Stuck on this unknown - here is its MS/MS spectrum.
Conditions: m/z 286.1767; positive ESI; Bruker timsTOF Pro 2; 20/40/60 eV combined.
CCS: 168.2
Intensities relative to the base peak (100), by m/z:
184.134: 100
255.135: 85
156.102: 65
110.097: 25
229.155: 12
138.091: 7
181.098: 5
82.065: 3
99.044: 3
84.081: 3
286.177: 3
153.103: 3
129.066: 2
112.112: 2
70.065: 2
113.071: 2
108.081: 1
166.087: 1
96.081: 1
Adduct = [M+H]+
Neutral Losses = CH5N (methylamine) to 255.135
Diagnostic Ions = 84.081 = tetrahydropyridinium (piperidine type)
Formula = C13H23N3O4
Rdbe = 4
Groups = ester; amide; tertiary amine; urea; piperidine
Smiles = CCOC(=O)C1CCCN(C(C)C(=O)NC(=O)NC)C1
Name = ethyl 1-{1-[(methylcarbamoyl)amino]-1-oxopropan-2-yl}piperidine-3-carboxylate
